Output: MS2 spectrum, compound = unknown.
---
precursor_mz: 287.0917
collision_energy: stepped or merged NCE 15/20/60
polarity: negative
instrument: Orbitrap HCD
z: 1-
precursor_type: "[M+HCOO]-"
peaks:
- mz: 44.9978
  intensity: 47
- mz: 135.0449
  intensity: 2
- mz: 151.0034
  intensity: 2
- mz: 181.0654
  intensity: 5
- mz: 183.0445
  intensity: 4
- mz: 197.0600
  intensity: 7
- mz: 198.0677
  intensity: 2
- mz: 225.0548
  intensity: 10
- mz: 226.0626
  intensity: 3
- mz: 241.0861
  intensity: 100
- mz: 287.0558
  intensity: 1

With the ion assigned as [M+HCOO]-, the free molecule has mass 287.0917 - 44.9982 = 242.0935.
Candidates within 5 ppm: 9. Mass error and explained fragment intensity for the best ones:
C15H14O3 -3.3 ppm, 100%
C6H16FN4O3P -3.8 ppm, 100%
C7H16ClFN4O2 -4.5 ppm, 97%
Equal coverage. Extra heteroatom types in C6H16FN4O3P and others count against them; C15H14O3 stands (-3.3 ppm, RDBE 9).
Assigned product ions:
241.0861 C15H13O3-, loss of formic acid from the adduct (CH2O2)
226.0626 C14H10O3-, loss of C2H5O2
225.0548 C14H9O3-, loss of C2H6O2
197.0600 C13H9O2-, loss of C3H6O3
181.0654 C13H9O-, loss of C3H6O4
Assign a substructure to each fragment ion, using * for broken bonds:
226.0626 *Oc1cc(O)cc(C=Cc2cccc(O)c2)c1
225.0548 *Oc1cc(O)cc(C=Cc2cccc(O)c2)c1
The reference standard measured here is Thunalbene, C15H14O3, COc1cc(O)cc(C=Cc2cccc(O)c2)c1.
What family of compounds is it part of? Phenylpropanoids and polyketides > Stilbenes
Top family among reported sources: Orchidaceae
